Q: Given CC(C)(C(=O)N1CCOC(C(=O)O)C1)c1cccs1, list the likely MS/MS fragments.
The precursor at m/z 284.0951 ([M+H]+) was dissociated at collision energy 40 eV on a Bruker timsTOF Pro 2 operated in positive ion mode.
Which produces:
abundant (over 30%): 125.0430 [C7H9S+]. less abundant (5 to 30%): 85.0112 [C4H5S+], 97.0114. low abundance (up to 5%): 172.0970 [C8H14NO3+].
